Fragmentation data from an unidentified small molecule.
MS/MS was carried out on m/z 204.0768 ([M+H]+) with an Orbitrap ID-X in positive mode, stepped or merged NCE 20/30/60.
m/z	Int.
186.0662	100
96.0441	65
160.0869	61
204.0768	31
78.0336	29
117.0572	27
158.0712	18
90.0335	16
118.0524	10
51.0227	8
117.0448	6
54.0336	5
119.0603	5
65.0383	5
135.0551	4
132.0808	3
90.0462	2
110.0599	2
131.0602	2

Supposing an [M+H]+ ion, M works out to 204.0768 - 1.0073 = 203.0695 Da.
Candidates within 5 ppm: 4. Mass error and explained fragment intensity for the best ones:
C10H9N3O2 +0.2 ppm, 100%
C7H13ClF3N +3.3 ppm, 0%
C5H12F3N3S -4.3 ppm, 1%
C5H10ClN7 +4.4 ppm, 13%
m/z 186.0662 cannot arise from C5H10ClN7, but from C10H9N3O2 it is readily C10H8N3O+.
Fragment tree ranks C10H9N3O2 first (+0.2 ppm, RDBE 8).
Peak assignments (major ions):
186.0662 C10H8N3O+, loss of water (H2O)
160.0869 C9H10N3+, loss of carbon dioxide (CO2)
158.0712 C9H8N3+, loss of formic acid (or H2O + CO) (CH2O2)
78.0336 C5H4N+, loss of C5H6N2O2
Bond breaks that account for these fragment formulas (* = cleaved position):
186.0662 *C(=O)c1cc(C)n(-c2ccccn2)n1
160.0869 *c1cc(C)n(-c2ccccn2)n1
158.0712 *c1cc(C)n(-c2ccccn2)n1
78.0336 *c1ccccn1
Taken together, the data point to c1cccnc1-n1nc(C(=O)O)cc1C (C10H9N3O2).
